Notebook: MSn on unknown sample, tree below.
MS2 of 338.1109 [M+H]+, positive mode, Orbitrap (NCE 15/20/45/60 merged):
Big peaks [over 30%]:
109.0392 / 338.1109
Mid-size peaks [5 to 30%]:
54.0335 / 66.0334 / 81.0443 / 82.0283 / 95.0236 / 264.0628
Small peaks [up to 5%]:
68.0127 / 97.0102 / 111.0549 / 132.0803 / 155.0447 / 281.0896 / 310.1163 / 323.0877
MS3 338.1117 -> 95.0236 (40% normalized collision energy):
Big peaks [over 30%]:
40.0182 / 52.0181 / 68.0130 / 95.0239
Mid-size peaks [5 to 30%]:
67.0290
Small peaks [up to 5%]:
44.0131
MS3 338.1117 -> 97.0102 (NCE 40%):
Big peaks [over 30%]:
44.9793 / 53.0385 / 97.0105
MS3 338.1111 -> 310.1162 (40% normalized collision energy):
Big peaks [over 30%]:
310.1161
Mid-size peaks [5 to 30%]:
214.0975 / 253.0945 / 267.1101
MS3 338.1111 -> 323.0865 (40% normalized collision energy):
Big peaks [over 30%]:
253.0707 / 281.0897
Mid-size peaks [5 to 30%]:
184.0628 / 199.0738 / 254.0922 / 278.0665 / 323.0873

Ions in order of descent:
C16H15F3N3O2+ -(C12H12F3NO)-> C4H3N2O+
C16H15F3N3O2+ -(CO)-> C15H15F3N3O+
C16H15F3N3O2+ -(CH3)-> C15H12F3N3O2+
Question: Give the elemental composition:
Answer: C16H14F3N3O2
Question: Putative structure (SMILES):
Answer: COc1nccc(C(=O)N2CCC(C(F)(F)F)c3ccccc32)n1
